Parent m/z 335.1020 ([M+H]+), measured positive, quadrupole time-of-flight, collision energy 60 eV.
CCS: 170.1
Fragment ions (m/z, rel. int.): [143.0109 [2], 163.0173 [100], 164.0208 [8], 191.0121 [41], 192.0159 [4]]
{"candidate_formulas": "C17H16F2N2OS (-1.2 ppm), C14H14F4N2O3 (+2.0 ppm), C14H20ClFN2O2S (+8.7 ppm); 90 CHNOPSFCl formulas within 10 ppm", "formula": "C14H14F4N2O3", "fragments": "191.0121 C8H3F4O+", "name": "1-[3-fluoro-5-(trifluoromethyl)benzoyl]-3-hydroxypiperidine-3-carboxamide", "smiles": "FC(F)(F)c1cc(F)cc(C(=O)N2CCCC(O)(C(N)=O)C2)c1"}
